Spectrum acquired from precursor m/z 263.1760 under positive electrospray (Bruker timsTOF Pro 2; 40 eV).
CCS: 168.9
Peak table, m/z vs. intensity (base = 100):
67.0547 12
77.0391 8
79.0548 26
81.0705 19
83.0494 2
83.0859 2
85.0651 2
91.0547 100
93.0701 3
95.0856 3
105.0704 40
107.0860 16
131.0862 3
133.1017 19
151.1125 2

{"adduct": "[M+H]+", "formula": "C15H22N2O2", "groups": "amide", "smiles": "Cc1conc1CNC(=O)C1CC1C1CCCCC1"}
